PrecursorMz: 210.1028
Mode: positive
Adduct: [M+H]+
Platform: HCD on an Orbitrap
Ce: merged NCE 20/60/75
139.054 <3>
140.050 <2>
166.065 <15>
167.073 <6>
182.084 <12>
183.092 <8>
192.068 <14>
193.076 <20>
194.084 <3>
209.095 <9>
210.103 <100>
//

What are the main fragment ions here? 209.095 C13H11N3+; 193.076 C13H9N2+; 192.068 C13H8N2+. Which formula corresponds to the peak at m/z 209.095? C13H11N3+. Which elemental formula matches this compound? C13H11N3. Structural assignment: Nc1ccc2cc3ccc(N)cc3nc2c1. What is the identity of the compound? Proflavine.
